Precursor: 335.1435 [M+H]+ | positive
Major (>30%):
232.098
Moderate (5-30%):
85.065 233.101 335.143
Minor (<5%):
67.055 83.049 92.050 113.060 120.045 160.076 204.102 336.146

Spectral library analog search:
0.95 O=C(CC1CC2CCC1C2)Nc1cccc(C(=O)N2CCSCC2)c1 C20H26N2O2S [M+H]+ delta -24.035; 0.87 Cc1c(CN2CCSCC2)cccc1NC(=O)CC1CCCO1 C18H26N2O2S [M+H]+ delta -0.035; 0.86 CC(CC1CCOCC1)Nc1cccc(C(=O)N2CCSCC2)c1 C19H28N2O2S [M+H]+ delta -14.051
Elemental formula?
C17H22N2O3S
Can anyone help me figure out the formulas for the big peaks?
232.098 C13H14NO3+, 120.045 C7H6NO+, 113.060 C6H9O2+, 92.050 C6H6N+, 85.065 C5H9O+
SMILES:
C1CC(C(=O)Nc2cccc(C(=O)N3CCSCC3)c2)CCO1
Instrument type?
Bruker timsTOF Pro 2
Energy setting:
20/40/60 eV combined
Collision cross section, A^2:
186.4
